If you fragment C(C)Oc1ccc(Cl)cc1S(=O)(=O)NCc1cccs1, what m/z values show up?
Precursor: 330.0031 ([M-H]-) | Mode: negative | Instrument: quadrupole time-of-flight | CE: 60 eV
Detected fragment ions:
82.9968|49.1% "C4H3S-"
83.0001|7.2%
126.9947|100.0% "C6H4ClO-"
140.9993|3.3%
190.9549|4.2%
CCS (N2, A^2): 169.4
